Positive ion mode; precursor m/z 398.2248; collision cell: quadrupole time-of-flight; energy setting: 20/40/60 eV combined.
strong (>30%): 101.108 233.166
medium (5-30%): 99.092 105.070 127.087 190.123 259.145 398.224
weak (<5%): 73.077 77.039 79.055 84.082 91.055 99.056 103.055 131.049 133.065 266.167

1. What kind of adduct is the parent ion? [M+H]+
2. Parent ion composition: C23H29FN3O2+
3. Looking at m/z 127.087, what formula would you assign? C6H11N2O+
4. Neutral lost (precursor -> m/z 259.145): C8H10FN
5. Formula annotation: C23H28FN3O2
6. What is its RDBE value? 11
7. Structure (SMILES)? O=C(CCc1ccccc1)N1CCCN(C(=O)NCCc2ccc(F)cc2)CC1
